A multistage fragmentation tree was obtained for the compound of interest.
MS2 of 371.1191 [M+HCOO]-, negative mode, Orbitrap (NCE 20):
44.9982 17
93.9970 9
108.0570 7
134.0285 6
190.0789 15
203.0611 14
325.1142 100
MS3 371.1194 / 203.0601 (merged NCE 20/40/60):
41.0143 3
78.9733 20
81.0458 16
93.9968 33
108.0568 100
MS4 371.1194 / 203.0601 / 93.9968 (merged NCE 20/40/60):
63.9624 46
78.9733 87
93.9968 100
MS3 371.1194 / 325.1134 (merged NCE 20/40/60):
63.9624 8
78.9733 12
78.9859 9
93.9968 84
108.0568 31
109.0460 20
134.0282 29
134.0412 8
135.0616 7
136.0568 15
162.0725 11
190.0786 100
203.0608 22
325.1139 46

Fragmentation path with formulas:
C15H20FN4O4S-, minus C9H9FO2 gives C6H11N4O2S-, minus C5H7N3 gives CH4NO2S-
C15H20FN4O4S-, minus CH2O2 gives C14H18FN4O2S-
{"formula": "C14H19FN4O2S", "smiles": "Cc1cc(F)ccc1Cn1cc(C(C)(C)NS(C)(=O)=O)nn1"}
